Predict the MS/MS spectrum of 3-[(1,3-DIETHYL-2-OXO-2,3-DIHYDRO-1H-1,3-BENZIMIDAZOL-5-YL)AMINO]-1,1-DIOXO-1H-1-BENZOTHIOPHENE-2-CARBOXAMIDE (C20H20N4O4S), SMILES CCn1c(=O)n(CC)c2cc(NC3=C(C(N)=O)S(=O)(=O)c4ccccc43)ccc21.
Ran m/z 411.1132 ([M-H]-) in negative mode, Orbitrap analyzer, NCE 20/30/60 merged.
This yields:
MZ           abundance %
=========================
232.0870     7
246.0663     64
247.0739     7
260.0818     79
275.1050     42
304.1434     16
368.1047     100
411.1108     21
